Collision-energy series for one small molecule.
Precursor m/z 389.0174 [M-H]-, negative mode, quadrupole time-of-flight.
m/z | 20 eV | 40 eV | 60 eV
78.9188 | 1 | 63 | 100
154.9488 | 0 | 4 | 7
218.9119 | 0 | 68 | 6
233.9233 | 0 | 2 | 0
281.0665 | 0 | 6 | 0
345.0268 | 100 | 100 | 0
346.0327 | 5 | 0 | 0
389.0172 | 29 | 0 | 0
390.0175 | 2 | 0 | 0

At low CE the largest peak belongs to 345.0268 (C13H18BrN2O2S-); by high CE, 78.9188 (Br-) is largest.
1. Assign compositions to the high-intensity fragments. 345.0268 C13H18BrN2O2S-, 218.9119 C6H4BrO2S-, 78.9188 Br-
2. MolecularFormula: C14H19BrN2O4S
3. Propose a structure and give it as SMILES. C(CN1CCCCC1)NS(=O)(=O)c1ccc(C(=O)O)cc1Br
